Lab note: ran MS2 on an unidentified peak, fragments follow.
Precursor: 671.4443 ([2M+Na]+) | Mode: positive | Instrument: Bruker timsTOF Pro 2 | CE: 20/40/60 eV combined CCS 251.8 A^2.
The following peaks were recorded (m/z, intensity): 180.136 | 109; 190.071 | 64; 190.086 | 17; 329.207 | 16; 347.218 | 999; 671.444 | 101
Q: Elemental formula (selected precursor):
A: C30H56N12NaO4+
Q: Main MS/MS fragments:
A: 190.071 C8H8N5O+, 180.136 C9H19NNaO+
Q: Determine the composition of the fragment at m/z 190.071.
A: C8H8N5O+
Q: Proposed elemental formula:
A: C15H28N6O2
Q: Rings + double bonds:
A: 5
Q: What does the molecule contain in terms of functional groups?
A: alcohol; urea; pyrrolidine
Q: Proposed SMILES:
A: CC(C)CC1(CO)CCCN1C(=O)NCc1nnc(N(C)C)[nH]1
